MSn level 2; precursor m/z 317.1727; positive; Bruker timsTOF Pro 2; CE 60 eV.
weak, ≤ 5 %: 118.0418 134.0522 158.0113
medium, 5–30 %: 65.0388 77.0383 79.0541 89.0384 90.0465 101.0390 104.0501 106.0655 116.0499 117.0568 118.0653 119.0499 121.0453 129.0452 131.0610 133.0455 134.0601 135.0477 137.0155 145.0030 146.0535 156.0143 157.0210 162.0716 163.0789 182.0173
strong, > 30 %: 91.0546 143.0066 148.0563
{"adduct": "[M+H]+", "neutral_mass": "316.1648", "precursor_ion": "C15H21N6O2+", "fragments": "101.0390 C8H5+; 91.0546 C7H7+; 90.0465 C7H6+; 89.0384 C7H5+; 77.0383 C6H5+", "diagnostic_ions": "91.0546 = benzyl/tropylium, 77.0383 = phenyl", "formula": "C15H20N6O2", "rdbe": "9", "groups": "amide; benzene ring", "name": "N-(butan-2-yl)-3-{[2-(1H-1,2,3,4-tetrazol-1-yl)acetamido]methyl}benzamide", "smiles": "N(Cc1cccc(C(=O)NC(C)CC)c1)C(=O)Cn1cnnn1"}
